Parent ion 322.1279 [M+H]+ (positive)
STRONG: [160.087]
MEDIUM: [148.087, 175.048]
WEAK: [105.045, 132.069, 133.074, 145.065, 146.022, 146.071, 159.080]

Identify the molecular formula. C15H14F3N5. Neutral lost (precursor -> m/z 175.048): C8H9N3. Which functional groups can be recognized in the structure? pyridine, pyrazole, trifluoromethyl. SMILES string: Cc1nn(C)c2ncc(CNc3cc(C(F)(F)F)ccn3)cc12. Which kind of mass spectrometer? Bruker timsTOF Pro 2. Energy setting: 40 eV. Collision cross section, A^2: 174.8.
